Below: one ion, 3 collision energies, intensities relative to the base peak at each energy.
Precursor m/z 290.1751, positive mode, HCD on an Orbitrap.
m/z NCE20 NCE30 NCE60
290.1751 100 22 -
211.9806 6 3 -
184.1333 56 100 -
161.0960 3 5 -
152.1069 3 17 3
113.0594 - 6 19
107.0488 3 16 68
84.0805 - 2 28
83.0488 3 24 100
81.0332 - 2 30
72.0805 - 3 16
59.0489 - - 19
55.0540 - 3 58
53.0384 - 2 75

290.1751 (C17H24NO3+) is most intense at low collision energy but is overtaken by 83.0488 (C5H7O+) at high collision energy.
1. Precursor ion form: [M+H]+
2. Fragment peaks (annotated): 184.1333 C10H18NO2+; 152.1069 C9H14NO+; 113.0594 C6H9O2+; 107.0488 C7H7O+; 84.0805 C5H10N+; 83.0488 C5H7O+; 81.0332 C5H5O+; 72.0805 C4H10N+
3. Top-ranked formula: C17H23NO3
4. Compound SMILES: COC(=O)C1(CN2Cc3ccccc3OC(C)(C)C2)CC1
